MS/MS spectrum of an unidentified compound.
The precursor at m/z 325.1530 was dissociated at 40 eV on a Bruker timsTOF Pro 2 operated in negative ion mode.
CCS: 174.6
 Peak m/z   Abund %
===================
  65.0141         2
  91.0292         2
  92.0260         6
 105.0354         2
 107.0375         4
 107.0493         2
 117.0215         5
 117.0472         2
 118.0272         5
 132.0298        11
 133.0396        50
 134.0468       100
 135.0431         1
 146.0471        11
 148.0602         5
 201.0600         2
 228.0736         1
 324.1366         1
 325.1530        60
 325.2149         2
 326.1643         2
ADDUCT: [M-H]-
FORMULA: C15H18N8O
SMILES: CN1C(=O)CC(CNc2ncnc3[nH]ncc23)C1c1cnn(C)c1
